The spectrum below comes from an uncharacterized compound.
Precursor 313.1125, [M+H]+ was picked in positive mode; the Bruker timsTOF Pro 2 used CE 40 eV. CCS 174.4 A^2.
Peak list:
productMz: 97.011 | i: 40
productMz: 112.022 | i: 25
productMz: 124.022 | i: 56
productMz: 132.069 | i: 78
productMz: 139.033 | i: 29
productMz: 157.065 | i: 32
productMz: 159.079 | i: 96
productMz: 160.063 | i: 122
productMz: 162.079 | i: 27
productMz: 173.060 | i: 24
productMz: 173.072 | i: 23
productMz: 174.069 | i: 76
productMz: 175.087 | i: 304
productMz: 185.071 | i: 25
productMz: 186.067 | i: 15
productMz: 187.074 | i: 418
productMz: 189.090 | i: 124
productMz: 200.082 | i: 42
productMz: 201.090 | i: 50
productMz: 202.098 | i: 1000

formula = C16H16N4OS
groups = methoxy, aniline nitrogen, benzene ring, thiazole
smiles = COc1ccc2nc(N3CCc4ncsc4C3)c(C)nc2c1
